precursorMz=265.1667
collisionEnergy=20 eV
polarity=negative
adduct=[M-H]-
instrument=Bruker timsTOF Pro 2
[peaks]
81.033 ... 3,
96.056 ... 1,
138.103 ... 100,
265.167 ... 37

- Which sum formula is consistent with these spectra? C13H22N4O2
- Key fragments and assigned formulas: 138.103 C7H12N3-
- Calculate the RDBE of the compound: 5
- Which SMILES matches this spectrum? CC(C)Cn1cc(NC(=O)NC2(C)CCOC2)cn1
